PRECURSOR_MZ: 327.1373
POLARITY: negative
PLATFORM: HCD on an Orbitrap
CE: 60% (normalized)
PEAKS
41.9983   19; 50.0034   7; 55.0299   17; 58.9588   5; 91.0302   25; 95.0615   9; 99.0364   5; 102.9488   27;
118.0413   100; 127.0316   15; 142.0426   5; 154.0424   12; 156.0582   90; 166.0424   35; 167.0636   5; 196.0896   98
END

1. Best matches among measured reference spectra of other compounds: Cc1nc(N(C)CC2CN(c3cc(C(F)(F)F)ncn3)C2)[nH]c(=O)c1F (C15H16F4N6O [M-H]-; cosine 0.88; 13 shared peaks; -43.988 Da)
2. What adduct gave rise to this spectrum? [M-H]-
3. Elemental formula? C16H17FN6O
4. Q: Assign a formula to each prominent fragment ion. 196.0896 C9H11FN3O-; 166.0424 C7H5FN3O-; 156.0582 C6H7FN3O-; 154.0424 C6H5FN3O-; 127.0316 C5H4FN2O-; 118.0413 C6H4N3-; 91.0302 C5H3N2-; 41.9983 CNO-
5. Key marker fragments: 41.9983 = cyanate
6. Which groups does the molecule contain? nitrile; pyridine; pyrimidine; aryl fluoride
7. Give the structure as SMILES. Cc1nc(N(C)CC2CN(c3ccc(C#N)cn3)C2)[nH]c(=O)c1F
